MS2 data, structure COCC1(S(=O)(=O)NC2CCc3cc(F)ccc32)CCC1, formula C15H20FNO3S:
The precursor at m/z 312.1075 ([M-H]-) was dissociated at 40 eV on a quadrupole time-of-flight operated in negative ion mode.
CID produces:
Peak: 63.9636 / 15
Peak: 78.9742 / 18
Peak: 79.9812 / 41
Peak: 133.0452 / 17
Peak: 148.0565 / 18
Peak: 150.0719 / 21
Peak: 178.0544 / 100
Peak: 214.0345 / 30
